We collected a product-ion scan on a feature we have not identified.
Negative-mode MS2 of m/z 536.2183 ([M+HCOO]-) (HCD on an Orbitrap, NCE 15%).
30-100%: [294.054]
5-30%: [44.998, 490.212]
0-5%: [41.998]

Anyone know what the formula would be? C23H33N5O5S. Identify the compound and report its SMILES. CC(CCNC(=O)c1nnc(-c2ccc(S(=O)(=O)N3CCOCC3)cc2)o1)N1CCCCCC1. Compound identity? N-[3-(AZEPAN-1-YL)BUTYL]-5-[4-(MORPHOLINE-4-SULFONYL)PHENYL]-1,3,4-OXADIAZOLE-2-CARBOXAMIDE.
